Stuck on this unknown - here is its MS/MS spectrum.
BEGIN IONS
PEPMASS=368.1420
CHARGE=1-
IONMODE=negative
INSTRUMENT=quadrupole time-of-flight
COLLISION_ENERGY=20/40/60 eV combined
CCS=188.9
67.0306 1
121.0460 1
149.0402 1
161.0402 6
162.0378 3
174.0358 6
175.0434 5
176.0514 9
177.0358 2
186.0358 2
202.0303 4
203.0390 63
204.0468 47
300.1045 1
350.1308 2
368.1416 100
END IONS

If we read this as [M-H]-, the neutral should be 368.1420 + 1.0073 = 369.1493 Da.
Formula: C20H20FN3O3, +1.1 ppm, RDBE 12 (one of 79 candidates at 10 ppm).
Proposed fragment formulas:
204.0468 C11H7FNO2-, loss of C9H12N2O
203.0390 C11H6FNO2-, loss of C9H13N2O
176.0514 C10H7FNO-, loss of C10H12N2O2
175.0434 C10H6FNO-, loss of C10H13N2O2
174.0358 C10H5FNO-, loss of C10H14N2O2
Portions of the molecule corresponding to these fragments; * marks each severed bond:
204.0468 *NC(=O)c1cc(F)ccc1-c1ccoc1
203.0390 *NC(=O)c1cc(F)ccc1-c1ccoc1
ID: n1ccn(CC2CC(O)C(NC(=O)c3cc(F)ccc3-c3ccoc3)C2)c1  FORMULA: C20H20FN3O3
